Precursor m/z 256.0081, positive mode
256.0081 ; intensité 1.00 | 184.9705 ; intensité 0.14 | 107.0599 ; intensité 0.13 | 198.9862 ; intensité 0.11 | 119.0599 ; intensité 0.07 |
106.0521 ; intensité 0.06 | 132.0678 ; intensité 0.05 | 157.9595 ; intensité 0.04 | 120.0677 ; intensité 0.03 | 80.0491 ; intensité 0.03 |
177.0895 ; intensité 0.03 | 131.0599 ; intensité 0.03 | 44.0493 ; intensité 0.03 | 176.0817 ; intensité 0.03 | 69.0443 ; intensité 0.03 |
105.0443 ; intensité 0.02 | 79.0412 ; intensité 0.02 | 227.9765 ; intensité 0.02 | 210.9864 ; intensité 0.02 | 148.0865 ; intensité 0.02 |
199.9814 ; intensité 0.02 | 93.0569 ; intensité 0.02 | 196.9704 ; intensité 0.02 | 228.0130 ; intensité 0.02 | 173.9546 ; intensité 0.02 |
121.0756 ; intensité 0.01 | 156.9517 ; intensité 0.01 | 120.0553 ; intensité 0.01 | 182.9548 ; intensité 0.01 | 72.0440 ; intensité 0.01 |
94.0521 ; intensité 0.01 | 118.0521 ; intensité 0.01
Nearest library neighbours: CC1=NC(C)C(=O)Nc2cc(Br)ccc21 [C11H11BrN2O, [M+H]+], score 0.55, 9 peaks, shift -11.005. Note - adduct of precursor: [M+H]+. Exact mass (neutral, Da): 255.0007. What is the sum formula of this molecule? C9H10BrN3O. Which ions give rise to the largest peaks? 198.9862 C7H8BrN2+; 184.9705 C6H6BrN2+; 107.0599 C6H7N2+. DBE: 6. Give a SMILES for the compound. O=C1CN(c2cncc(Br)c2)CCN1. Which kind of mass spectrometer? Orbitrap ID-X. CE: stepped or merged NCE 20/45/60.
